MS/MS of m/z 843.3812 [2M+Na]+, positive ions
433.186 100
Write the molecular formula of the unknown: C22H26N4O4. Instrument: Bruker timsTOF Pro 2. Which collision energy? 20 eV. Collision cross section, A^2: 284.2.
